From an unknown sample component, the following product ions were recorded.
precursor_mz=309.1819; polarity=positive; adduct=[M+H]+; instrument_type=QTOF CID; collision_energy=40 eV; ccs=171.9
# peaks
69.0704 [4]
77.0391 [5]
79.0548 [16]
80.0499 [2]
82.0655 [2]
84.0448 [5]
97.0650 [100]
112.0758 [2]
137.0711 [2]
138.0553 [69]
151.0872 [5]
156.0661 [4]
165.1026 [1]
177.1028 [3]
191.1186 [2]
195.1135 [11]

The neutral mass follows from [M+H]+ as 309.1819 - 1.0073 = 308.1746 Da.
The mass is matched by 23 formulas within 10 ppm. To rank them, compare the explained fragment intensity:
C16H24N2O4 +3.3 ppm, 100%
C14H21FN6O -4.8 ppm, 100%
C9H24N8O2S +1.1 ppm, 94%
C9H21FN8O3 +8.3 ppm, 67%
Tied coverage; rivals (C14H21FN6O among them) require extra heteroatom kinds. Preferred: C16H24N2O4, +3.3 ppm, RDBE 6.
Interpretation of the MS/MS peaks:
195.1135 C10H15N2O2+, loss of C6H10O2
151.0872 C8H11N2O+, loss of C8H14O3
138.0553 C7H8NO2+, loss of C9H17NO2
97.0650 C6H9O+, loss of C10H16N2O3
84.0448 C4H6NO+, loss of C12H19NO3
79.0548 C6H7+, loss of C10H18N2O4
77.0391 C6H5+, loss of C10H20N2O4
Structure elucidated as CCCc1cc(C(=O)N2CC(C)OC3(CCCOC3)C2)no1; its formula is C16H24N2O4.
